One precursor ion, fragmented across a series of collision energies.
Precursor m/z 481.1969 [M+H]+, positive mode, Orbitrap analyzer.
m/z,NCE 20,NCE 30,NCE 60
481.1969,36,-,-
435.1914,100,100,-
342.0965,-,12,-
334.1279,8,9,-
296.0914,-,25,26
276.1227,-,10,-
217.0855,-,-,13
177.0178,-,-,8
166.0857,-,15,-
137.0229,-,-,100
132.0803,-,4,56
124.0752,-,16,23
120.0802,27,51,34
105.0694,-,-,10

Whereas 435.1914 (C25H27N2O5+) is the most intense fragment under gentle conditions, 137.0229 (C7H5O3+) prevails under harsh ones.
Annotate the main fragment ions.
435.1914 C25H27N2O5+; 342.0965 C18H16NO6+; 296.0914 C17H14NO4+; 276.1227 C15H18NO4+; 217.0855 C13H13O3+; 166.0857 C9H12NO2+; 137.0229 C7H5O3+; 132.0803 C9H10N+
Which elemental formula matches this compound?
C26H28N2O7
Annotated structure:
CC(=O)N1CCC2(CC1)CC(=O)c1ccc(OCC(=O)NC(Cc3ccccc3)C(=O)O)cc1O2
